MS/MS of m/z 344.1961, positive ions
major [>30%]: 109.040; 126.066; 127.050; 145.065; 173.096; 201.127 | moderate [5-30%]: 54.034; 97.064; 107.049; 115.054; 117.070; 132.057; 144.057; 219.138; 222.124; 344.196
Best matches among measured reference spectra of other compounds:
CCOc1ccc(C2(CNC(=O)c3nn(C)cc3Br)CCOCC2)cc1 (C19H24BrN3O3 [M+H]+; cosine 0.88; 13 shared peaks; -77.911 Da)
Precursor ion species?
[M+H]+
Which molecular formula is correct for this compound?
C19H25N3O3
Can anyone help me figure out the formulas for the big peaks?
201.127 C14H17O+; 173.096 C12H13O+; 145.065 C10H9O+; 126.066 C5H8N3O+; 109.040 C5H5N2O+
Suggested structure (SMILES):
CCOc1ccc(C2(CNC(=O)c3ccn(C)n3)CCOCC2)cc1
Instrument:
Orbitrap ID-X, MSn scans merged into one pseudo-MS2
Collision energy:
NCE 20/30/40/60 merged
